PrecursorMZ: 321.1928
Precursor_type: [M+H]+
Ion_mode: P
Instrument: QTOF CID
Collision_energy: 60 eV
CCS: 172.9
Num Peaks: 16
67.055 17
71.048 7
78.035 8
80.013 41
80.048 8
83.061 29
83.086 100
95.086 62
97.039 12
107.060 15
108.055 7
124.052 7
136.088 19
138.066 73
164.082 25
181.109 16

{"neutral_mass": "320.1848", "precursor_ion": "C16H25N4O3+", "fragments": "136.088 C7H10N3+, 95.086 C7H11+, 83.086 C6H11+, 83.061 C4H7N2+, 80.013 C4H2NO+", "formula": "C16H24N4O3", "rdbe": "7", "groups": "amide; aniline nitrogen; piperazine", "smiles": "CC(C)C1CCOC1C(=O)N1CCN(c2ccc(=O)[nH]n2)CC1"}
